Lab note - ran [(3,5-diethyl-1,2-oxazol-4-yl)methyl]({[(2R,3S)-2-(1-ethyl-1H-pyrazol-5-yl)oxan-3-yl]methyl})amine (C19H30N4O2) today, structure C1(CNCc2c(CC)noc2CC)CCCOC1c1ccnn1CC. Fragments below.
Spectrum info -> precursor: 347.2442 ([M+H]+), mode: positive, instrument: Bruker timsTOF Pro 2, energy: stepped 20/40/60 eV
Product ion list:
Big peaks [30-100%]: 110.061, 318.218, 181.135, 138.092. Mid-size peaks [5-30%]: 210.161, 347.245, 193.134, 82.066.
CCS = 184.1
